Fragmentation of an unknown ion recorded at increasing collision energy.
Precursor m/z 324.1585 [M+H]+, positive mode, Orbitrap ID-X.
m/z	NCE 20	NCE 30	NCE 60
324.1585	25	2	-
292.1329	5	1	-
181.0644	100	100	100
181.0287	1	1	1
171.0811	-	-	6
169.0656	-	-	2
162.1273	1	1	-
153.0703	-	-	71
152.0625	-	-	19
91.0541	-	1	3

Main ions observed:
181.0644 C13H9O+, 153.0703 C12H9+, 152.0625 C12H8+
What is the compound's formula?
C20H21NO3
Any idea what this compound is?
methyl 1-([1,1'-biphenyl]-4-ylcarbonyl)-3-piperidinecarboxylate
Structure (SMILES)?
COC(=O)C1CCCN(C(=O)c2ccc(-c3ccccc3)cc2)C1
